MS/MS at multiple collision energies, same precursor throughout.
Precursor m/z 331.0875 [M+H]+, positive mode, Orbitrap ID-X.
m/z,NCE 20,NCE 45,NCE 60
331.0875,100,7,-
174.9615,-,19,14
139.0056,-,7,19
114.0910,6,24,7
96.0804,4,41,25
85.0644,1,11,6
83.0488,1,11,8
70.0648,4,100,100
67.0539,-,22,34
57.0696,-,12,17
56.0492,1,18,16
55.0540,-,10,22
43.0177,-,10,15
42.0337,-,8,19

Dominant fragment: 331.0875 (C14H20ClN2O3S+) at low energy, 70.0648 (C4H8N+) at high energy.
1. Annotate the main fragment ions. 174.9615 C6H4ClO2S+, 114.0910 C6H12NO+, 96.0804 C6H10N+, 85.0644 C5H9O+, 83.0488 C5H7O+, 70.0648 C4H8N+, 67.0539 C5H7+, 57.0696 C4H9+
2. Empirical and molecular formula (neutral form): C14H19ClN2O3S
3. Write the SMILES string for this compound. O=S(=O)(NC1CN(C2CCOCC2)C1)c1ccccc1Cl
